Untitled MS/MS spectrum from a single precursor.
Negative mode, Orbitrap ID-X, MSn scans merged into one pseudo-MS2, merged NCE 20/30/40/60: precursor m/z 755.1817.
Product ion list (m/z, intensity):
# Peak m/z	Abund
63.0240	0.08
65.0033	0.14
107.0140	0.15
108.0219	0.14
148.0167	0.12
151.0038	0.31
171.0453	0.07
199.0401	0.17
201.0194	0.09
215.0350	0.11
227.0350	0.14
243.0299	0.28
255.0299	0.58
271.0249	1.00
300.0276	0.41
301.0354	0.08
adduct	[M-H]-
formula	C36H36O18
class	Phenylpropanoids and polyketides > Flavonoids
smiles	CC1OC(Oc2c(-c3ccc(O)c(O)c3)oc3cc(O)cc(O)c3c2=O)C(OC2OC(COC(=O)C=Cc3ccc(O)cc3)C(O)C(O)C2O)C(O)C1O
name	Quercetin 3-O-[2''-O-(6'''-O-p-coumaroyl)-b-D-glucopyranosyl]-a-L-rhamnopyranoside
